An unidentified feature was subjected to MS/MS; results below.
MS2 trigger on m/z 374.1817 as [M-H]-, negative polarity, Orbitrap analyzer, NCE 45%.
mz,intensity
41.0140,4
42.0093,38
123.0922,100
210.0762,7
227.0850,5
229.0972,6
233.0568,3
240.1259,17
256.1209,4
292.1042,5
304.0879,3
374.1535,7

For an [M-H]- ion, the uncharged species has mass 374.1817 + 1.0073 = 375.1890 Da.
Within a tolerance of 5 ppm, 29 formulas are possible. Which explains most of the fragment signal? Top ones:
C12H26N9O3P -1.7 ppm, 94%
C13H26ClN9O2 -2.2 ppm, 91%
C16H27F2N5OS -3.9 ppm, 90%
C11H25ClF3N9 +4.3 ppm, 88%
C18H25N5O4 -4.5 ppm, 96%
Most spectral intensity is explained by C18H25N5O4; it sits at -4.5 ppm with RDBE 9.
Product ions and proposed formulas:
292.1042 C12H14N5O4-, loss of C6H10
210.0762 C10H12NO4-, loss of C8H12N4
Output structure c1(OC)cc(C(=O)NCc2nnnn2C2CCCCC2)cc(OC)c1OC, formula C18H25N5O4.
Exact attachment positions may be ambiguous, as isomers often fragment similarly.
